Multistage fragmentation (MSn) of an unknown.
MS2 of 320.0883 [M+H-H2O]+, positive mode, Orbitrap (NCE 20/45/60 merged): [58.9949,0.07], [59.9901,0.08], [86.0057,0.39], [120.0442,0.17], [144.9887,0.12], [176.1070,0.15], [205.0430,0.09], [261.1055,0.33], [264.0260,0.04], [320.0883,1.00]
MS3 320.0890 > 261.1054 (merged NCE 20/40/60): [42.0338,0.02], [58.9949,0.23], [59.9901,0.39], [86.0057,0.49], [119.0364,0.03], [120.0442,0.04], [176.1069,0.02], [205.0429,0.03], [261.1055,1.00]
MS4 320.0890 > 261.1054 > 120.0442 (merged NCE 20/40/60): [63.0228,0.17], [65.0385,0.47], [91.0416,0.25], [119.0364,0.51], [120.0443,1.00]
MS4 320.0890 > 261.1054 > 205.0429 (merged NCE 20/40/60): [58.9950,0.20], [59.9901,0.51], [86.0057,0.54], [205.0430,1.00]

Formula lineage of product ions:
C15H18N3OS2+ -(CHNS)-> C14H17N2OS+ -(C7H11NS)-> C7H6NO+
C15H18N3OS2+ -(CHNS)-> C14H17N2OS+ -(C4H8)-> C10H9N2OS+
Formula:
C15H19N3O2S2
Resolved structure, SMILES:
CCCCOc1cccc(C(=O)NC(=S)NC2=NCCS2)c1
Compound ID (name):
N-(3-butoxybenzoyl)-N'-(4,5-dihydro-1,3-thiazol-2-yl)thiourea
